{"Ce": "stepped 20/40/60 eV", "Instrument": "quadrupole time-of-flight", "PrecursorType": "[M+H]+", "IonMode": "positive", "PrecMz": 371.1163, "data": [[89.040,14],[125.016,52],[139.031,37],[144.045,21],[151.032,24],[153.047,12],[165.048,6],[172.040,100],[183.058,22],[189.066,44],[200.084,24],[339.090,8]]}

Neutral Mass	370.1084
Precursor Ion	C20H20ClN2O3+
Fragments	200.084 C10H15ClNO+; 189.066 C10H9N2O2+; 172.040 C10H6NO2+; 139.031 C8H8Cl+; 125.016 C7H6Cl+
Diagnostic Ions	125.016 = chlorobenzyl
Formula	C20H19ClN2O3
Rdbe	12
Groups	amide; methoxy; benzene ring; pyridine; aryl chloride
Smiles	COCCC(NC(=O)c1c[nH]c(=O)c2ccccc12)c1ccc(Cl)cc1
Name	N-[1-(4-chlorophenyl)-3-methoxypropyl]-1-oxo-1,2-dihydroisoquinoline-4-carboxamide
